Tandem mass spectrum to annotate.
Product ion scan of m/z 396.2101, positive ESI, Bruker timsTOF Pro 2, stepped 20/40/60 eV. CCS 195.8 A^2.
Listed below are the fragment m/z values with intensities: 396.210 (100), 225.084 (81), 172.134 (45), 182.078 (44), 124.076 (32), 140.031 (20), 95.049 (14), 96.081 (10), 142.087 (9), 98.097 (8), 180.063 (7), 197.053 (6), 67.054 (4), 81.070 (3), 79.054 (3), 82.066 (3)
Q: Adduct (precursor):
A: [M+H]+
Q: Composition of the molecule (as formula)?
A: C20H27F2N3O3
Q: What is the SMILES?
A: Fc1cccc(F)c1N1CCC(NC(=O)N2CCC3(CC2)CC(O)CCO3)C1
